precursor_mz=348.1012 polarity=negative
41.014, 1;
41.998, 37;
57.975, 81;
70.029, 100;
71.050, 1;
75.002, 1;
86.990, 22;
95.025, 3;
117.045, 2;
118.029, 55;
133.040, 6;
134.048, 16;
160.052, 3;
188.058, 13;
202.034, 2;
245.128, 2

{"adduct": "[M-H]-", "formula": "C16H19N3O4S", "smiles": "CCCCOc1ccc(C=NNC2=NC(=O)C(CC(=O)O)S2)cc1", "instrument": "Orbitrap ID-X", "collision_energy": "NCE 60"}
